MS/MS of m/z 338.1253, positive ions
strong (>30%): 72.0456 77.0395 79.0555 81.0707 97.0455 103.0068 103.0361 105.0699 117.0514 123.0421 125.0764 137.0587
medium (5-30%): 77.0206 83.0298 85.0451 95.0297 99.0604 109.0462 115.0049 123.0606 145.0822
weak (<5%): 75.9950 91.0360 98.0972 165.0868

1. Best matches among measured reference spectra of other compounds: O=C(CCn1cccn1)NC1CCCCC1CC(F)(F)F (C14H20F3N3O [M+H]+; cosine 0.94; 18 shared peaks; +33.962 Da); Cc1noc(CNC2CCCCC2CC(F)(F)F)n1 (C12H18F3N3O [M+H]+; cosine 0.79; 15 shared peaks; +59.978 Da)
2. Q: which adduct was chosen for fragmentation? [M+H]+
3. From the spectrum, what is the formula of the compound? C14H19ClF3N3O
4. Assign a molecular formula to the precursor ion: C14H20ClF3N3O+
5. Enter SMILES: O=C(CCn1cc(Cl)cn1)NC1CCCCC1CC(F)(F)F
6. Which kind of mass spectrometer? Bruker timsTOF Pro 2
7. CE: 60 eV
